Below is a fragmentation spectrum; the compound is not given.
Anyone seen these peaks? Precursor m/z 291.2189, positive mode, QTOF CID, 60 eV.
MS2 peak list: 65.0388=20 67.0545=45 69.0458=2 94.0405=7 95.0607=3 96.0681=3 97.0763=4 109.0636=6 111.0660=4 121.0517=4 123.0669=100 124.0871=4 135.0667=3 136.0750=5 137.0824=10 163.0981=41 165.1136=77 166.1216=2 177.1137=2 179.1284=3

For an [M+H]+ ion, the uncharged species has mass 291.2189 - 1.0073 = 290.2116 Da.
A 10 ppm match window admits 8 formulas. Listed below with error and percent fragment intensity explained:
C14H31N2O2P -2.4 ppm, 88%
C15H31ClN2O -3.0 ppm, 71%
C16H26N4O +3.3 ppm, 100%
Fragment-based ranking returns C16H26N4O; error = +3.3 ppm, RDBE = 6.
Fragment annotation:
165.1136 C8H13N4+, loss of C8H14O
163.0981 C8H11N4+, loss of C8H16O
137.0824 C6H9N4+, loss of C10H18O
67.0545 C5H7+, loss of C11H20N4O
65.0388 C5H5+, loss of C11H22N4O
Record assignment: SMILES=COC(Cn1c(C2CCC2)nnc1N1CCCC1)C1CC1; formula=C16H26N4O
